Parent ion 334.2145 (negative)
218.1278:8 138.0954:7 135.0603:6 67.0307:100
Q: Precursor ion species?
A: [M-H]-
Q: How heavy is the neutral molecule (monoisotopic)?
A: 335.2209
Q: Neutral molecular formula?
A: C18H29N3O3
Q: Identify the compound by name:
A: rac-N-[(1R,2R)-2-hydroxy-4-[(1H-imidazol-1-yl)methyl]cyclopentyl]-1-methoxycycloheptane-1-carboxamide
Q: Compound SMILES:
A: COC1(C(=O)NC2CC(Cn3ccnc3)CC2O)CCCCCC1
Q: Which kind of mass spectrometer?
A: Bruker timsTOF Pro 2
Q: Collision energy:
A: 60 eV
Q: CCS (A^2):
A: 186.9
